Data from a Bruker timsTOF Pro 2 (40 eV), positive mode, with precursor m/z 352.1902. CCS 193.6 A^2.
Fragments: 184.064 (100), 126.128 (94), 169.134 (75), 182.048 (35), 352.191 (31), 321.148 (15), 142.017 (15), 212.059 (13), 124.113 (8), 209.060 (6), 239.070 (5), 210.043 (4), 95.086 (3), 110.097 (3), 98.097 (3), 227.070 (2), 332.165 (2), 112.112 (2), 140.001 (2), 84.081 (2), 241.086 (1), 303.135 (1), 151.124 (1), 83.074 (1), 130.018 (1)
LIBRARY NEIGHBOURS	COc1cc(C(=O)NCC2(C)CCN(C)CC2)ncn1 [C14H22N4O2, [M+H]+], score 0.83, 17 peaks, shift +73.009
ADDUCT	[M+H]+
FORMULA	C17H26ClN5O
PRECURSOR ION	C17H27ClN5O+
FRAGMENTS	321.148 C16H22ClN4O+, 184.064 C8H11ClN3+, 182.048 C8H9ClN3+, 169.134 C9H17N2O+, 126.128 C8H16N+
GROUPS	amide, tertiary amine, piperidine, pyrrolidine, pyrimidine, aryl chloride
SMILES	CN1CCC(C)(CNC(=O)c2nc(N3CCCC3)ncc2Cl)CC1
